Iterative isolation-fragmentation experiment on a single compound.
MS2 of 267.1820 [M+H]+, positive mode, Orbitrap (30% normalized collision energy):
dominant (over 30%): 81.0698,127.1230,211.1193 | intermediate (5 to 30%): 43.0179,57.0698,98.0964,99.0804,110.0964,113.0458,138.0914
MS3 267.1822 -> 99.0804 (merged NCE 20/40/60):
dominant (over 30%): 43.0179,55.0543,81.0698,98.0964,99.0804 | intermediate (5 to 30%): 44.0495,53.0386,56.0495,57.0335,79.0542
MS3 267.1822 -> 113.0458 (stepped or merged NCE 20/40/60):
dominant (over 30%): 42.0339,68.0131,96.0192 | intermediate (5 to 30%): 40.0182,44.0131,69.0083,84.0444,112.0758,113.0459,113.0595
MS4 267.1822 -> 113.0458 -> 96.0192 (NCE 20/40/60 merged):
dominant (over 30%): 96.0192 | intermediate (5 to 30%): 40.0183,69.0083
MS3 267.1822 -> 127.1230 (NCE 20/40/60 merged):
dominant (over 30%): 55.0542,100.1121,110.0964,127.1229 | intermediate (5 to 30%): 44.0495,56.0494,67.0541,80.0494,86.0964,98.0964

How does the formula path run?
C13H23N4O2+ -(C7H12N4O)-> C6H11O+
C13H23N4O2+ -(C10H18O)-> C3H5N4O+ -(H3N)-> C3H2N3O+
formula	C13H22N4O2
smiles	CC(C)(C)n1cc(C(=O)NCC2CCCCO2)nn1
